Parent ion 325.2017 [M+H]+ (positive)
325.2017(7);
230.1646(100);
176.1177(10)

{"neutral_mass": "324.1950", "formula": "C19H24N4O", "fragments": "230.1646 C14H20N3+; 176.1177 C10H14N3+", "groups": "pyridine, piperidine, pyrimidine", "smiles": "Cc1nc2c(c(N3CCCC(COc4ccncc4)C3)n1)CCC2", "instrument": "Orbitrap ID-X", "collision_energy": "NCE 30"}
